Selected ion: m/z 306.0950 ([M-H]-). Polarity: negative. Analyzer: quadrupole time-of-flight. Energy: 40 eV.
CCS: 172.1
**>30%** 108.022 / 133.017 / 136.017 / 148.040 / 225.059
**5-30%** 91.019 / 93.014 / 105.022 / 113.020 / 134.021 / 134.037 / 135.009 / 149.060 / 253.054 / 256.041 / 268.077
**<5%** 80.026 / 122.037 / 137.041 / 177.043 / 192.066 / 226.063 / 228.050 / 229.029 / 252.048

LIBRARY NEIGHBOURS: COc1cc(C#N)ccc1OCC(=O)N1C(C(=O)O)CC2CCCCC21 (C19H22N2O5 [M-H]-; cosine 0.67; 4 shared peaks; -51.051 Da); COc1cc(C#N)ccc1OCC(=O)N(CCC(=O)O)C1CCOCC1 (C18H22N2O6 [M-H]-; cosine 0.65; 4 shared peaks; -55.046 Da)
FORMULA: C16H15F2NO3
PRECURSOR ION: C16H14F2NO3-
FRAGMENTS: 225.059 C14H8FNO-; 148.040 C8H6NO2-; 133.017 C7H3NO2-
SMILES: COc1ccc(C(=O)NC(C)c2ccc(F)cc2F)c(O)c1
